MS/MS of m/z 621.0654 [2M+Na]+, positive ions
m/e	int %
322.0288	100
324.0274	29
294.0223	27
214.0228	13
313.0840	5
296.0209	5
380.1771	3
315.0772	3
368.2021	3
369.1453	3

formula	C11H8ClF2N5O
smiles	O=C(NC1(c2nnn[nH]2)CC1)c1cc(F)c(Cl)cc1F
instrument	Bruker timsTOF Pro 2
collision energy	40 eV
ccs	232.1
